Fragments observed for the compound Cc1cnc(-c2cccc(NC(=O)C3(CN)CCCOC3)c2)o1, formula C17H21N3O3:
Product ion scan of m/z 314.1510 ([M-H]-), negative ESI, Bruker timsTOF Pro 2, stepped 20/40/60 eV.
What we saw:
ms2 <- data.frame(mz_values = c(82.031, 117.045, 173.072, 255.113, 285.125, 314.151),
  intensity_values = c(0.048, 0.170, 0.812, 0.137, 0.228, 1.000))
Ion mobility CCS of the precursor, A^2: 183.1
